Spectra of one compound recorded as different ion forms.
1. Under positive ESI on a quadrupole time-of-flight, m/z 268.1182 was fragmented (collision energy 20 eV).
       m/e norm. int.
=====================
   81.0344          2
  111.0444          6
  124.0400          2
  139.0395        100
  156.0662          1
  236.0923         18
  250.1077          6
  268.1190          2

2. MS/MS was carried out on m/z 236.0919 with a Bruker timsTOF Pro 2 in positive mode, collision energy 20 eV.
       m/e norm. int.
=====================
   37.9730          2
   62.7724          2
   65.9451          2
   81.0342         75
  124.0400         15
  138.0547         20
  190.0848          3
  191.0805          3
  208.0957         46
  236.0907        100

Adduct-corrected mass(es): 267.1109 from 268.1182 as [M+H]+, 267.1108 from 236.0919 as [M+H-CH3OH]+.
Question: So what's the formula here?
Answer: C13H17NO5
Question: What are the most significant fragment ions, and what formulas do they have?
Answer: from the [M+H]+ precursor, 250.1077 C13H16NO4+, 236.0923 C12H14NO4+, 139.0395 C7H7O3+, 111.0444 C6H7O2+
Question: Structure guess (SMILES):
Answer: O=C(O)C1CCC(NC(=O)c2ccc(COC)o2)C1
